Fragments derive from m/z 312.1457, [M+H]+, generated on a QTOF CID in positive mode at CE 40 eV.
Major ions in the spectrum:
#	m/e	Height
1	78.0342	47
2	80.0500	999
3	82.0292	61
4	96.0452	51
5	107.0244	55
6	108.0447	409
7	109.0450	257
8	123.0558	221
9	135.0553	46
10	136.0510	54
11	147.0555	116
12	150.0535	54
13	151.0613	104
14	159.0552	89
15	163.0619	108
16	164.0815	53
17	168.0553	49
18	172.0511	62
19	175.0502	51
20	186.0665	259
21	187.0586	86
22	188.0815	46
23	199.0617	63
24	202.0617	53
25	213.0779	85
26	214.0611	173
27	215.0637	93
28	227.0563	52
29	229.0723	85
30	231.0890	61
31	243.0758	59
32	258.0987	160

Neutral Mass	311.1382
Formula	C16H17N5O2
Smiles	Cc1noc2ncnc(NCc3ccnc(OCC4CC4)c3)c12
Name	N-{[2-(cyclopropylmethoxy)pyridin-4-yl]methyl}-3-methyl-[1,2]oxazolo[5,4-d]pyrimidin-4-amine
